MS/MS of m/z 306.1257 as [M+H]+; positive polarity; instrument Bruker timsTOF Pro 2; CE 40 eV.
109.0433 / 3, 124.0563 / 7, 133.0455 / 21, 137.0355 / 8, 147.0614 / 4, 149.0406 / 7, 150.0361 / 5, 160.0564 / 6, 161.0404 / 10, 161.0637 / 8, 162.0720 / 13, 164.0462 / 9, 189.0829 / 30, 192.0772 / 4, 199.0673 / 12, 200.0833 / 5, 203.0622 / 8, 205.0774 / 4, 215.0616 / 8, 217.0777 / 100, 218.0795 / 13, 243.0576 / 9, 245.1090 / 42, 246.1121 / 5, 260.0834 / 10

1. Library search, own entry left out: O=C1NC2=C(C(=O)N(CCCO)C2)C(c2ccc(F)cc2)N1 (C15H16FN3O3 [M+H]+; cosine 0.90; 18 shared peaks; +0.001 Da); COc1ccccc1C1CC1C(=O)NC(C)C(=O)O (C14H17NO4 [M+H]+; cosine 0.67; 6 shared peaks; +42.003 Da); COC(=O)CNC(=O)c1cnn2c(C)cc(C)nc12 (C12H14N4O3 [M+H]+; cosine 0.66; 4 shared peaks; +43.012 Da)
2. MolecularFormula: C15H16FN3O3
3. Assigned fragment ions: 245.1090 C14H14FN2O+; 217.0777 C12H10FN2O+; 189.0829 C11H10FN2+
4. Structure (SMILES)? O=C1NC2=C(C(=O)N(CCCO)C2)C(c2cccc(F)c2)N1
5. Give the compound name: 4-(3-fluorophenyl)-6-(3-hydroxypropyl)-1H,2H,3H,4H,5H,6H,7H-pyrrolo[3,4-d]pyrimidine-2,5-dione
